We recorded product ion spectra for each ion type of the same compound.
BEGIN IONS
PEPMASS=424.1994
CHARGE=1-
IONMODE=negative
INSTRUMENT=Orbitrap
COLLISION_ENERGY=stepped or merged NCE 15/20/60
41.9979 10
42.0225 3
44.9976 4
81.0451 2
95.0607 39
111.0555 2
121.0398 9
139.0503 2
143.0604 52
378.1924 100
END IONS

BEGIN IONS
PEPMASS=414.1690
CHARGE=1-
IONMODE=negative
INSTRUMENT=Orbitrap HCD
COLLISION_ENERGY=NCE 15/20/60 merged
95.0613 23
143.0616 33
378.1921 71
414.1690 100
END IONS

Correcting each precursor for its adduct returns 379.2012 from 424.1994 as [M+HCOO]-, 379.1996 from 414.1690 as [M+Cl]-.
Formula: C21H25N5O2
Fragments: from the [M+Cl]- precursor, 378.1921 C21H24N5O2-; 143.0616 C9H7N2-; 95.0613 C5H7N2-
Smiles: Cc1cc(CC(=O)NC2CC(Cn3ccnc3-c3ccccc3)CC2O)n[nH]1
